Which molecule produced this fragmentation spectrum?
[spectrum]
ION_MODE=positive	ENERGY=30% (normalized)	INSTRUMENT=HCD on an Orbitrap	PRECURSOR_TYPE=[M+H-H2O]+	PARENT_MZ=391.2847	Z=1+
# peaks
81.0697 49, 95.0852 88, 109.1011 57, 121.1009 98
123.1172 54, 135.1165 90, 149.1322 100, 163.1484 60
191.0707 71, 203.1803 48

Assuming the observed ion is [M+H-H2O]+, M is 391.2847 + 17.0033 = 408.2880 Da.
Neutral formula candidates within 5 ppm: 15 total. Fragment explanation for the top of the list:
C17H40N6O3S -0.7 ppm, 93%
C24H40O5 +1.0 ppm, 100%
C15H34F2N10O -1.3 ppm, 90%
C22H42F2O2S +1.5 ppm, 93%
C25H36N4O -2.3 ppm, 90%
Chosen: C24H40O5. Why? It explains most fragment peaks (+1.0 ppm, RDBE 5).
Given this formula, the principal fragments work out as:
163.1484 C12H19+, loss of C12H20O4
149.1322 C11H17+, loss of C13H22O4
135.1165 C10H15+, loss of C14H24O4
123.1172 C9H15+, loss of C15H24O4
121.1009 C9H13+, loss of C15H26O4
109.1011 C8H13+, loss of C16H26O4
95.0852 C7H11+, loss of C17H28O4
The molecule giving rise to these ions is CC12CCC(O)C(C)(C)C1CCC(=C)C2CCC(C)CCOC(=O)CCC(=O)O (C24H40O5).
What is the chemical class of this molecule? Diterpenoids
